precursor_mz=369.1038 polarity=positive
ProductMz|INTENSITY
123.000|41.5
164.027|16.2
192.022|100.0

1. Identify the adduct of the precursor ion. [M+H]+
2. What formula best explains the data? C17H21ClN2O3S
3. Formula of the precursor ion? C17H22ClN2O3S+
4. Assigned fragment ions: 192.022 C10H7ClNO+, 164.027 C9H7ClN+
5. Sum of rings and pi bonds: 8
6. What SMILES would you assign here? c12ccccc1n(C)c(C(=O)N(CCC)C1CCS(=O)(=O)C1)c2Cl
7. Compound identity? 3-chloro-N-(1,1-dioxo-1lambda6-thiolan-3-yl)-1-methyl-N-propyl-1H-indole-2-carboxamide
8. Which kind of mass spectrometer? Bruker timsTOF Pro 2
9. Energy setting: 20/40/60 eV combined
10. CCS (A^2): 181.1
